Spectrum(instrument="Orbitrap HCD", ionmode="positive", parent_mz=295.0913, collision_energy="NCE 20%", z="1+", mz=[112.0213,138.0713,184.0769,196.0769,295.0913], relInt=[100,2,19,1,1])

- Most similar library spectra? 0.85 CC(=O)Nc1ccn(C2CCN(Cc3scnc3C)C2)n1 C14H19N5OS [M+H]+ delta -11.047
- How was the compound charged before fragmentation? [M+H]+
- Candidate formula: C14H15FN2O2S
- Composition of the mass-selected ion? C14H16FN2O2S+
- Which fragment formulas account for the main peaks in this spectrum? 184.0769 C9H11FNO2+, 112.0213 C5H6NS+
- Which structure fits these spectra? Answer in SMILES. Cc1ncc(CN(C)C(C(=O)O)c2ccccc2F)s1
